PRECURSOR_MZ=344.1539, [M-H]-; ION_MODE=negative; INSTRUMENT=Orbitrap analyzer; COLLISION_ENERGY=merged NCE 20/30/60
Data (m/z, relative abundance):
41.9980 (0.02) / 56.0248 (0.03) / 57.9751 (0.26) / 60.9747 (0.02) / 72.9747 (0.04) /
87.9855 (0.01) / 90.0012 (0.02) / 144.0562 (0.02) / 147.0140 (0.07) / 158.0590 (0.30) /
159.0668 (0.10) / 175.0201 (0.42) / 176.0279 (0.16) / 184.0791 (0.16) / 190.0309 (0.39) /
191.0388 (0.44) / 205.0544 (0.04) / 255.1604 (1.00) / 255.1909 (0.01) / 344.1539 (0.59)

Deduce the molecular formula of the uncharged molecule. C17H23N5OS. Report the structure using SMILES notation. CC1CCCCC1NC(=O)CSc1nnc(-c2ccccc2)n1N.
